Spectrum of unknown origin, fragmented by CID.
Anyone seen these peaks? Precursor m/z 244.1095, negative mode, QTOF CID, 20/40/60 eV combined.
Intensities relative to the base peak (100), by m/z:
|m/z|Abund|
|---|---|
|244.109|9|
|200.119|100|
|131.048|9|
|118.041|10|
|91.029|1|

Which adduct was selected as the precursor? [M-H]-. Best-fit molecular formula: C13H15N3O2. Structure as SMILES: C1C(C(=O)O)CC(C)CN1c1cnccc1C#N. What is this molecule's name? 1-(4-cyanopyridin-3-yl)-5-methylpiperidine-3-carboxylic acid.
